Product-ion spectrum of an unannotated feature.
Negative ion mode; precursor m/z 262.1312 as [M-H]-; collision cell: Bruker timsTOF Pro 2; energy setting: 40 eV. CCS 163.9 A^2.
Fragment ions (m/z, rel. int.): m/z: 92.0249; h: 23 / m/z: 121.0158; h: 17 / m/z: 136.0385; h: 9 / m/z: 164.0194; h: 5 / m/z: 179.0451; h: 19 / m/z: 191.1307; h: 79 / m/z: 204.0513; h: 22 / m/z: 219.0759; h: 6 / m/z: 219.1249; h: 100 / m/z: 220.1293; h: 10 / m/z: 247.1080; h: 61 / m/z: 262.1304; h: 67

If [M-H]- is correct, the neutral compound is 262.1312 + 1.0073 = 263.1385 Da.
Within 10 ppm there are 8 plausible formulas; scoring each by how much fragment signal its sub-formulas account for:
C12H17N5O2 +1.0 ppm, 97%
C10H22N3O3P -5.3 ppm, 75%
C7H17F4N5O +5.9 ppm, 78%
C11H22ClN3O2 -6.0 ppm, 76%
C11H21NO6 +6.0 ppm, 89%
Top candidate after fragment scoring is C12H17N5O2 at +1.0 ppm with RDBE 7.
Fragment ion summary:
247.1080 C11H13N5O2-, loss of a methyl radical (CH3)
219.0759 C9H9N5O2-, loss of C3H7
204.0513 C8H6N5O2-, loss of C4H10
179.0451 C6H5N5O2-, loss of C6H11
164.0194 C5H2N5O2-, loss of C7H14
121.0158 C4HN4O-, loss of C8H15NO
Possible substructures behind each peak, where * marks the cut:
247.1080 *n1c(=O)[nH]c(=O)c2[nH]c(N3CCCCCC3)nc21
179.0451 *N(*)c1nc2c([nH]1)c(=O)[nH]c(=O)n2C
The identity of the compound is Cn1c(=O)[nH]c(=O)c2[nH]c(N3CCCCCC3)nc21, formula C12H17N5O2.
